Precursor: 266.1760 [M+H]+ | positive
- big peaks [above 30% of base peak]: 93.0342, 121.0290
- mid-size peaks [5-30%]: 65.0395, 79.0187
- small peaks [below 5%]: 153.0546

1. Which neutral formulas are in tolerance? C12H24FNO4 (-0.8 ppm), C15H23NO3 (+3.5 ppm), C13H20FN5 (-5.8 ppm), C12H27NO3S (-9.2 ppm), C8H20FN7O2 (+9.3 ppm); 9 CHNOPSFCl formulas within 10 ppm
2. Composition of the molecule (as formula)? C15H23NO3
3. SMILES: O(C)C(=O)c1cc(CN(C)C2CCCCC2)oc1C
4. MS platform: Bruker timsTOF Pro 2
5. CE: 60 eV
6. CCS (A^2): 168.9
